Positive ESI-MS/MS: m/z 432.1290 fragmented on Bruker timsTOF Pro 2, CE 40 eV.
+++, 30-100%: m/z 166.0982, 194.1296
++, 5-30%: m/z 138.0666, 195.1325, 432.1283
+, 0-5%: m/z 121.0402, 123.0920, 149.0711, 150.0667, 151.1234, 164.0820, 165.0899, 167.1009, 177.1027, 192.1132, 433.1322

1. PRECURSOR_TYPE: [M+H]+
2. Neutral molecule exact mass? 431.1208
3. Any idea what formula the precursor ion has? C21H27BrN3O2+
4. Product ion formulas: 194.1296 C10H16N3O+; 166.0982 C8H12N3O+
5. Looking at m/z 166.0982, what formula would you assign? C8H12N3O+
6. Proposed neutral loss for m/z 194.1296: C11H11BrO
7. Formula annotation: C21H26BrN3O2
8. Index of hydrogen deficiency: 10
9. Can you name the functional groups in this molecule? amide; aniline nitrogen; benzene ring; pyridine; aryl bromide
10. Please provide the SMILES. CCN(CC)c1ccc(C(=O)NC2(c3cccc(Br)c3)CCOCC2)cn1
